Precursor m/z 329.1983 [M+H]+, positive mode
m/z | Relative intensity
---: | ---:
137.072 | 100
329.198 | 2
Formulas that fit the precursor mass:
C12H30Cl2N6 (+0.4 ppm), C17H29ClN2O2 (-2.2 ppm), C18H24N4O2 (+3.3 ppm), C10H29ClN8S (-4.3 ppm); 27 CHNOPSFCl formulas within 10 ppm
Anyone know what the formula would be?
C18H24N4O2
Formula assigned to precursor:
C18H25N4O2+
Which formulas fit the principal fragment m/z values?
137.072 C7H9N2O+
RDBE:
9
Compound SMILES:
COc1ccccc1N1CCN(C(=O)c2c(C)nn(C)c2C)CC1
Instrument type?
Bruker timsTOF Pro 2
CE:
20/40/60 eV combined
Collision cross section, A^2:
184.2
